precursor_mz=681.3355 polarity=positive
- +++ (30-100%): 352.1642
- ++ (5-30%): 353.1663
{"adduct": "[2M+Na]+", "formula": "C18H23N3O3", "precursor_ion": "C36H46N6NaO6+", "instrument": "Bruker timsTOF Pro 2", "collision_energy": "20 eV", "ccs": "267.5"}
